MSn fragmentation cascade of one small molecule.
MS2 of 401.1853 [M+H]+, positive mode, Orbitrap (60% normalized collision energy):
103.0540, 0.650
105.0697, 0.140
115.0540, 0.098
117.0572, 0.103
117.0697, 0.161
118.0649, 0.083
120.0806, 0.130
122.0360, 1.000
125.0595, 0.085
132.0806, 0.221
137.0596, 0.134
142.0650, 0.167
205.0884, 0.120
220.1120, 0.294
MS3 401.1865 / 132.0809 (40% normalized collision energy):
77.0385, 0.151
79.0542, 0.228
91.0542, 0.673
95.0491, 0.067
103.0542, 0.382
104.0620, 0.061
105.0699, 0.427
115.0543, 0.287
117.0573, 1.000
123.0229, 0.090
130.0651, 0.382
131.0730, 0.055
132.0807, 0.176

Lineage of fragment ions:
C25H25N2O3+, minus C16H15NO3 gives C9H10N+
{"formula": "C25H24N2O3", "smiles": "COc1ccccc1OCC(=O)NCC(c1ccccc1)c1c[nH]c2ccccc12"}
